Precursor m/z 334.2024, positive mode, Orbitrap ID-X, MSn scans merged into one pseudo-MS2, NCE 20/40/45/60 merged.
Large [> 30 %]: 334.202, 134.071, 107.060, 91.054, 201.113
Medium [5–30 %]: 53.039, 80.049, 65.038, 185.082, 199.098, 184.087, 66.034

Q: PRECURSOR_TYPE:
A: [M+H]+
Q: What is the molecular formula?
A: C20H23N5
Q: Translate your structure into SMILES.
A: Cc1cc2ncnc(N3CC4CN(Cc5ccccc5)CC4C3)c2[nH]1
